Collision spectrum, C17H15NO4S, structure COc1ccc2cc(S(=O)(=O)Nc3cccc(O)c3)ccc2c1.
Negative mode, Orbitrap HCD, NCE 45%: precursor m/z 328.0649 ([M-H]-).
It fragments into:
65.9978:41 92.0135:283 108.0448:41 156.0572:732 158.0363:23 181.0523:51 182.0732:22 183.0442:23 209.0599:334 222.0677:127 248.0708:150 249.0786:999 313.0405:38 328.0642:213
